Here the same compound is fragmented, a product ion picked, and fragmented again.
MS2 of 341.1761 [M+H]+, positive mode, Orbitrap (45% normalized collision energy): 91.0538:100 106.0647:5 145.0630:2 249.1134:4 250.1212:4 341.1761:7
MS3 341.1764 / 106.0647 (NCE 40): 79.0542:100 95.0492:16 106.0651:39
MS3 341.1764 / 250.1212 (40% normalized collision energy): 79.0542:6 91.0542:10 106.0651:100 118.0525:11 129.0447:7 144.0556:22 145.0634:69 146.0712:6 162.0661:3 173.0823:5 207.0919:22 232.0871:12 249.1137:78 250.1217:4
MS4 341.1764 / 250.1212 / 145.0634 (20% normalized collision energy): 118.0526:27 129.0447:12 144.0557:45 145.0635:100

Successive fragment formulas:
C22H21N4+, minus C15H13N3 gives C7H8N+
C22H21N4+, minus C7H7 gives C15H14N4+, minus C7H7N gives C8H7N3+
FORMULA: C22H20N4
CLASS: Diazanaphthalenes / Benzodiazines
NAME: DBeQ
SMILES: c1ccc(CNc2nc(NCc3ccccc3)c3ccccc3n2)cc1
